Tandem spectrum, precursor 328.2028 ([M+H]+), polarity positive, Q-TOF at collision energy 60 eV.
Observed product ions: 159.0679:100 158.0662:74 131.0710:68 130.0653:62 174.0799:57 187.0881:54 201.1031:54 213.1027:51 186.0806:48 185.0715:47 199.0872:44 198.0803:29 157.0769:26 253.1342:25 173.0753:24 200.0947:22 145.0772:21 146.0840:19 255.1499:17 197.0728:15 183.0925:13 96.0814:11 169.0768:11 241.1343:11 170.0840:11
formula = C19H25N3O2
smiles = COc1cccc2c(N3CCCC(CCC(N)=O)C3)c(C)cnc12
